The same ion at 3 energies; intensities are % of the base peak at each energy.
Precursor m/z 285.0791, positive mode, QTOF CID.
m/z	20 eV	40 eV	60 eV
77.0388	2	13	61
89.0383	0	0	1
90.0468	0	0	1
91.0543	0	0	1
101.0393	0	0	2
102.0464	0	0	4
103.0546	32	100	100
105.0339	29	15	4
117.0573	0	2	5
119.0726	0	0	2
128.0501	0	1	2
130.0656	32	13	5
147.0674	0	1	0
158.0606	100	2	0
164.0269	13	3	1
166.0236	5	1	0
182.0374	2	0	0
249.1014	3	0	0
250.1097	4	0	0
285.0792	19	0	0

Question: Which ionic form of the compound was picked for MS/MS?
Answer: [M+H]+
Question: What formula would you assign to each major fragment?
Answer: 158.0606 C10H8NO+; 130.0656 C9H8N+; 77.0388 C6H5+
Question: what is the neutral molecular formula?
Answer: C16H13ClN2O
Question: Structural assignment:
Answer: Clc1ccccc1NCc1coc(-c2ccccc2)n1
